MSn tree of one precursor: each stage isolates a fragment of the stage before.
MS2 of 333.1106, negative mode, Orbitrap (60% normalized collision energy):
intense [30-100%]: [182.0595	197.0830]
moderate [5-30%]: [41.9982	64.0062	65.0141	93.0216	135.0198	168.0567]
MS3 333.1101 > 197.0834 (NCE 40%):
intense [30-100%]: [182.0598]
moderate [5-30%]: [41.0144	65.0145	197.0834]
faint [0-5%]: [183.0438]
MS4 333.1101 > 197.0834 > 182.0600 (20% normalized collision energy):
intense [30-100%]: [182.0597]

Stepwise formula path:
C17H13N6O2- -(C6H4N2O2)-> C11H9N4- -(CH3)-> C10H6N4-
1. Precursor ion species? [M-H]-
2. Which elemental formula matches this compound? C17H14N6O2
3. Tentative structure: Cn1nc(-c2ccccc2)c2c(NC(=O)c3cncc(O)c3)[nH]nc21
